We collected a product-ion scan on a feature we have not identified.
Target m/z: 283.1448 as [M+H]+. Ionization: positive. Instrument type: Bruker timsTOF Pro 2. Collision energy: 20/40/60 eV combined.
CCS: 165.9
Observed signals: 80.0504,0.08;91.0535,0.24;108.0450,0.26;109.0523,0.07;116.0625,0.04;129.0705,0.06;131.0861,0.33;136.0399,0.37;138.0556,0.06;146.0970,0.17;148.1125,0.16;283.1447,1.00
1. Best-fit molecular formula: C17H18N2O2
2. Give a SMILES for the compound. Cc1cc(=O)[nH]cc1C(=O)N1CCCC1c1ccccc1
